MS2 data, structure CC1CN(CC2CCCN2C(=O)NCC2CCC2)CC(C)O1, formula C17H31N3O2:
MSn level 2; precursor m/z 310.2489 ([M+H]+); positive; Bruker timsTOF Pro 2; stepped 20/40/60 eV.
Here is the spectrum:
m/z=82.0655, I=3 "C5H8N+" | m/z=84.0812, I=100 "C5H10N+" | m/z=116.1072, I=3 "C6H14NO+" | m/z=127.0875, I=37 "C6H11N2O+" | m/z=167.1191, I=3 "C9H15N2O+" | m/z=195.1504, I=60 "C11H19N2O+" | m/z=199.1816, I=80 "C11H23N2O+" | m/z=225.1604, I=4 "C12H21N2O2+" | m/z=310.2498, I=92 "C17H32N3O2+"
CCS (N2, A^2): 180.8
